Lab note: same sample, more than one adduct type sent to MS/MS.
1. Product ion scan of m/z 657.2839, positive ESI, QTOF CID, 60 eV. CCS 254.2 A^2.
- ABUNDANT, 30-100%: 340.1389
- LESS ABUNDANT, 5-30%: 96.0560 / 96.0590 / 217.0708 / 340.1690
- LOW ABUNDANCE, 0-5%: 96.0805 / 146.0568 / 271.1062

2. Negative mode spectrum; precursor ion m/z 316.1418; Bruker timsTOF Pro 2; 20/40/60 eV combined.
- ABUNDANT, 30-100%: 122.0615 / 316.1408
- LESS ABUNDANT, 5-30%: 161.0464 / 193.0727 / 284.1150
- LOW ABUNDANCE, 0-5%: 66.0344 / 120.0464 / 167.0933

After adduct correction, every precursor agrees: 317.1473 from 657.2839 as [2M+Na]+, 317.1491 from 316.1418 as [M-H]-.
So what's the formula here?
C15H19N5O3
Fragment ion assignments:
from the [2M+Na]+ precursor, 340.1389 C15H19N5NaO3+; 271.1062 C13H16N2NaO3+; 96.0805 C6H10N+; 96.0560 C4H6N3+
Please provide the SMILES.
COC1CC(c2ncn[nH]2)N(C(=O)c2noc3c2CCCC3)C1
Library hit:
3-[(2S,4R)-4-methoxy-2-(1H-1,2,4-triazol-5-yl)pyrrolidine-1-carbonyl]-4,5,6,7-tetrahydro-1,2-benzoxazole
